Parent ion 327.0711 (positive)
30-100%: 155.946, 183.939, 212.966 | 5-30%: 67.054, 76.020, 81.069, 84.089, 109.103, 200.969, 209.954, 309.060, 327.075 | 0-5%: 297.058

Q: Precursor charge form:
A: [M+H]+
Q: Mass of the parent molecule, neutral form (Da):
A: 326.0630
Q: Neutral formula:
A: C14H19BrN2O2
Q: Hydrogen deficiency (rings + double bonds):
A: 6
Q: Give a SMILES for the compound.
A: CC1CC(CCNC(=O)c2ccc(Br)cn2)CCO1
Q: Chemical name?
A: 5-bromo-N-[2-(2-methyloxan-4-yl)ethyl]pyridine-2-carboxamide
Q: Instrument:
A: Bruker timsTOF Pro 2
Q: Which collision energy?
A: stepped 20/40/60 eV
Q: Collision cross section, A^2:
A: 165.7
